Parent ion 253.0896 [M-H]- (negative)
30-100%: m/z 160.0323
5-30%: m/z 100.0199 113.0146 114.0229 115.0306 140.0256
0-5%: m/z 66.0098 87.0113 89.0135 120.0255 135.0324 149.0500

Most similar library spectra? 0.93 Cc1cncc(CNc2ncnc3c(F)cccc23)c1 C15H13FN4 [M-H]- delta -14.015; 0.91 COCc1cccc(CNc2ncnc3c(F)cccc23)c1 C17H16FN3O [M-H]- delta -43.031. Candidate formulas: C8H19ClN4OS (+0.3 ppm), C14H11FN4 (+0.4 ppm), C10H20Cl2N2O (+6.3 ppm); 19 CHNOPSFCl formulas within 10 ppm. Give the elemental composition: C14H11FN4. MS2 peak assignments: 160.0323 C8H3FN3-; 140.0256 C8H2N3-. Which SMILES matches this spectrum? Fc1cccc2c(NCc3cccnc3)ncnc12. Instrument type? Bruker timsTOF Pro 2. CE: 60 eV. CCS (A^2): 156.3.
